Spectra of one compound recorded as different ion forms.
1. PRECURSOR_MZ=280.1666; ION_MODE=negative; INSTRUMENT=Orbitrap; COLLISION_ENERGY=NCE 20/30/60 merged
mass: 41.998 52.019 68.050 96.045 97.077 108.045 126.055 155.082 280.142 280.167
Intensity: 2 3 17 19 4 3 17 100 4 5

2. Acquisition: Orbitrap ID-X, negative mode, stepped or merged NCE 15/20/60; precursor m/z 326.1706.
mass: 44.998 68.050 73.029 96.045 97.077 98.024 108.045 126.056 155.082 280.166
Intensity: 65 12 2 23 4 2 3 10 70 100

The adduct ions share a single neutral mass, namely 281.1739 from 280.1666 as [M-H]-, 281.1724 from 326.1706 as [M+HCOO]-.
- Empirical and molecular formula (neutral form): C14H23N3O3
- Note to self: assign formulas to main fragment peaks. from the [M+HCOO]- precursor, 280.166 C14H22N3O3-, 155.082 C7H11N2O2-, 126.056 C6H8NO2-, 96.045 C5H6NO-, 68.050 C4H6N-
- Proposed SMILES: O=C1COC2(CCN(C(=O)NC3CCCCC3)CC2)N1
